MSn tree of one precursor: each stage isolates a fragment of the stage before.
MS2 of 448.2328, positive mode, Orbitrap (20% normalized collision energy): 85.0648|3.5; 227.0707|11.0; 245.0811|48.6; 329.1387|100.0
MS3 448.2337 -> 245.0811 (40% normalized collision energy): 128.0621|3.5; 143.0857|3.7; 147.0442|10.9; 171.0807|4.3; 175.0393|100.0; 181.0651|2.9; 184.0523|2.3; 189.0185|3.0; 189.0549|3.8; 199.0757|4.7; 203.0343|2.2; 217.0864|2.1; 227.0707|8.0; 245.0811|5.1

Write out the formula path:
C24H34NO7+ -(C10H21NO3)-> C14H13O4+
Adduct	[M+NH4]+
Formula	C24H30O7
Class	Coumarins and derivatives / Pyranocoumarins
Np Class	Shikimates and Phenylpropanoids > Coumarins > Pyranocoumarins
Smiles	CC(C)CC(=O)OC1c2c(ccc3ccc(=O)oc23)OC(C)(C)C1OC(=O)CC(C)C
